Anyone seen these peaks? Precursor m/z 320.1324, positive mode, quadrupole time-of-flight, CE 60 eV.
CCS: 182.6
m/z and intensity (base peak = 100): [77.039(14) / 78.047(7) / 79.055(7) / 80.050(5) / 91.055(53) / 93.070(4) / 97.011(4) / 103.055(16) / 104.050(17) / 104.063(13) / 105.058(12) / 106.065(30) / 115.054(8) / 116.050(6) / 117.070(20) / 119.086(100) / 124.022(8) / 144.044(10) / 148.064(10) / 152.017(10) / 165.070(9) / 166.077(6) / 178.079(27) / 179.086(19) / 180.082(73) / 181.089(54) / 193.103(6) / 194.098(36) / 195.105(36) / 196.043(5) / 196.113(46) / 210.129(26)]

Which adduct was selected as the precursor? [M+H]+
Formula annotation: C17H21NO3S
Substructure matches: alcohol, aniline nitrogen, benzene ring
Annotated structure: Cc1cc(C)cc(CNc2ccc(S(=O)(=O)CCO)cc2)c1
